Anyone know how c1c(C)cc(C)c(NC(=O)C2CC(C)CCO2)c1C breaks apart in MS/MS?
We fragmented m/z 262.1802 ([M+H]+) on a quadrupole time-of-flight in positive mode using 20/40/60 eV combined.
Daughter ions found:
77.039 (29, C6H5+), 79.055 (83, C6H7+), 81.071 (220, C6H9+), 91.055 (41, C7H7+), 99.081 (999, C6H11O+), 119.086 (58, C9H11+), 121.089 (35, C8H11N+), 134.097 (81, C9H12N+), 136.112 (310, C9H14N+), 146.097 (23, C10H12N+), 244.171 (51, C16H22NO+), 262.181 (447, C16H24NO2+)
CCS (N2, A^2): 163.3
